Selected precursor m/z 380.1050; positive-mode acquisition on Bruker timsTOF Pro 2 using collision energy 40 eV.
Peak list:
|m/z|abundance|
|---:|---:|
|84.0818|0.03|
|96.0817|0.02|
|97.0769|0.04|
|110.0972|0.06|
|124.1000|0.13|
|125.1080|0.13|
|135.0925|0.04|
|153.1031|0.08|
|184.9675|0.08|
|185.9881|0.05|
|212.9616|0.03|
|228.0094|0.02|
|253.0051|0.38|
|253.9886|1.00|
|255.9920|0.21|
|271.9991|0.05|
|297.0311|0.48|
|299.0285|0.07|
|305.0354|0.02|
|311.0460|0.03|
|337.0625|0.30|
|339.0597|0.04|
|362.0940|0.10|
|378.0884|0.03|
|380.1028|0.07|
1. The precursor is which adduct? [M+H]+
2. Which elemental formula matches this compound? C17H19Cl2N5O
3. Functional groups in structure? amide, tertiary amine, benzene ring, piperazine, pyrrolidine, aryl chloride
4. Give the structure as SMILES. Cc1nc(C(=O)N2CCN3CCCC3C2)nn1-c1c(Cl)cccc1Cl
